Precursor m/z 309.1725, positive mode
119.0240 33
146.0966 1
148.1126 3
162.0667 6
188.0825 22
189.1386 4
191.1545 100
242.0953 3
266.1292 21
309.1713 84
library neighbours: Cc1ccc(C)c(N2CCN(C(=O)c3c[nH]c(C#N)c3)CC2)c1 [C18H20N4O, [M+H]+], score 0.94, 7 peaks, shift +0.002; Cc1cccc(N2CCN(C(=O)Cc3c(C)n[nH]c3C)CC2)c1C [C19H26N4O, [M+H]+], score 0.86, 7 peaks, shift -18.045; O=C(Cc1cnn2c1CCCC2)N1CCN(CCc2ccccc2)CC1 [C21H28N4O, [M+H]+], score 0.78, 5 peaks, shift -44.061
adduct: [M+H]+
candidate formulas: C15H29FOS2 (+2.7 ppm), C14H26ClFN2O2 (-4.7 ppm), C18H20N4O (+4.9 ppm); 24 CHNOPSFCl formulas within 10 ppm
formula: C18H20N4O
fragments: 266.1292 C16H16N3O+; 191.1545 C12H19N2+; 189.1386 C12H17N2+; 188.0825 C10H10N3O+; 162.0667 C8H8N3O+; 148.1126 C10H14N+; 119.0240 C6H3N2O+
rdbe: 11
smiles: Cc1cccc(N2CCN(C(=O)c3c[nH]c(C#N)c3)CC2)c1C
instrument: Bruker timsTOF Pro 2
collision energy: 20 eV
